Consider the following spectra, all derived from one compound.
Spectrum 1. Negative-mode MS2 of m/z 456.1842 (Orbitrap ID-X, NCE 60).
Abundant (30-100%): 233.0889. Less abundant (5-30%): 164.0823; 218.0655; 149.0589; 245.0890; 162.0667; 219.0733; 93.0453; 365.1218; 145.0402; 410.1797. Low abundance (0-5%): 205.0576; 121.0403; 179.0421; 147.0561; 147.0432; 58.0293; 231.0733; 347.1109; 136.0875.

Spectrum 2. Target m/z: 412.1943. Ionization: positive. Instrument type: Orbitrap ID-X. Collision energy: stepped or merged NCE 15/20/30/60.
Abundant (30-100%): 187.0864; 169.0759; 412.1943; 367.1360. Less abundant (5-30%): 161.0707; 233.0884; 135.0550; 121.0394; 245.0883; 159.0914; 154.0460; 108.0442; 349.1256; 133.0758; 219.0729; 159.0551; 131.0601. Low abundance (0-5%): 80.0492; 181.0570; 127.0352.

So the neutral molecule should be 411.1860 from 456.1842 as [M+HCOO]-, 411.1870 from 412.1943 as [M+H]+.
1. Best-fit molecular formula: C22H23F2N5O
2. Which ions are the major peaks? from the [M+HCOO]- precursor, 245.0890 C14H11F2N2-; 233.0889 C13H11F2N2-; 218.0655 C12H8F2N2-; 164.0823 C8H10N3O-; 149.0589 C7H7N3O-
3. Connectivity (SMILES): CN(C)C(=O)c1cccnc1N1CCC(c2ncc(-c3ccc(F)c(F)c3)[nH]2)CC1
